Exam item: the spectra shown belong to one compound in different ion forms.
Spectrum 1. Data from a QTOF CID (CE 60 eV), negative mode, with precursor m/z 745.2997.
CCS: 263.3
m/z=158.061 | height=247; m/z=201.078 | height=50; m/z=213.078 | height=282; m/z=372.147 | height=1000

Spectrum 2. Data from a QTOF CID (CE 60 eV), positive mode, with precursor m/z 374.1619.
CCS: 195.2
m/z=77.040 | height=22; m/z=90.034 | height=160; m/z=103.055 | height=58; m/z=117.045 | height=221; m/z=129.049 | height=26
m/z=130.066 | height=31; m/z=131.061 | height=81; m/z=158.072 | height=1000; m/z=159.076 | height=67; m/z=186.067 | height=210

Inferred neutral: 373.1535 from 745.2997 as [2M-H]-; 373.1546 from 374.1619 as [M+H]+
1. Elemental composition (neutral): C21H19N5O2
2. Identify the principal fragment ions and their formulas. from the [2M-H]- precursor, 372.147 C21H18N5O2-, 213.078 C11H9N4O-, 201.078 C10H9N4O-, 158.061 C10H8NO-
3. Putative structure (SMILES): Cc1nnc(-c2ccc(C(=O)N3CCC4(C3)C(=O)Nc3ccccc34)cc2)[nH]1
4. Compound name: 1'-[4-(5-methyl-4H-1,2,4-triazol-3-yl)benzoyl]-1,2-dihydrospiro[indole-3,3'-pyrrolidin]-2-one
